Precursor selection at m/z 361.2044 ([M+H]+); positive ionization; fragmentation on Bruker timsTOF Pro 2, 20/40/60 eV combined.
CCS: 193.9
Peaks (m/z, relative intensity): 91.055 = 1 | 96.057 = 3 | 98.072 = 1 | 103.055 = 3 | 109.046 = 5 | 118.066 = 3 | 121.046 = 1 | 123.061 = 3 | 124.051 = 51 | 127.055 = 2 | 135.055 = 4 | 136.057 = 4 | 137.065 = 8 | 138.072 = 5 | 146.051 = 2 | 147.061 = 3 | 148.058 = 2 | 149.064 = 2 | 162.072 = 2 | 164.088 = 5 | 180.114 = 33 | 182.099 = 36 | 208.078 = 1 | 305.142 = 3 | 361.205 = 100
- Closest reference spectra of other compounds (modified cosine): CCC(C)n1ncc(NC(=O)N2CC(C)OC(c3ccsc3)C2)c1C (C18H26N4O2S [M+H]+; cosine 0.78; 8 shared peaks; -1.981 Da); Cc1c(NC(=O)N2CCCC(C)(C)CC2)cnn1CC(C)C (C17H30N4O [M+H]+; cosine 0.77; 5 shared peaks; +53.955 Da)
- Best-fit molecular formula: C19H25FN4O2
- Peak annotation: 182.099 C10H13FNO+; 164.088 C10H11FN+; 138.072 C8H9FN+; 137.065 C8H8FN+; 136.057 C8H7FN+; 135.055 C7H7N2O+; 123.061 C8H8F+; 109.046 C7H6F+
- Key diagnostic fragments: 109.046 = fluorobenzyl
- Structure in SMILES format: C1COC(c2ccc(F)cc2)CN1C(=O)Nc1cc(C)n(C(C)CC)n1
